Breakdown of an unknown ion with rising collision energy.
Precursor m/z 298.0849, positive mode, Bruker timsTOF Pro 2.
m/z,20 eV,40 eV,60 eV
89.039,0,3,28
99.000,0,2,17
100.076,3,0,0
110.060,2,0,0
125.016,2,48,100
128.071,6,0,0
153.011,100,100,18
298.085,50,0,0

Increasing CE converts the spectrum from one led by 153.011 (C8H6ClO+) to one led by 125.016 (C7H6Cl+).
Precursor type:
[M+H]+
Exercise: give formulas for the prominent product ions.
153.011 C8H6ClO+; 125.016 C7H6Cl+; 89.039 C7H5+
Composition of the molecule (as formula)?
C14H16ClNO4
Molecular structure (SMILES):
Cc1ccc(C(=O)N2CCC(O)(C(=O)O)CC2)cc1Cl
